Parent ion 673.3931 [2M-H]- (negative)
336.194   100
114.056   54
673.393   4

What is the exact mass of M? 337.2002. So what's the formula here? C17H27N3O4. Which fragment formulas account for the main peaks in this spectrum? 336.194 C17H26N3O4-; 114.056 C5H8NO2-. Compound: 1-[(1-cyclohexanecarbonylpyrrolidin-3-yl)carbamoyl]pyrrolidine-3-carboxylic acid. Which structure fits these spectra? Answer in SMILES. O=C(O)C1CCN(C(=O)NC2CCN(C(=O)C3CCCCC3)C2)C1. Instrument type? Bruker timsTOF Pro 2. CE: 20/40/60 eV combined. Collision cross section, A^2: 262.7.
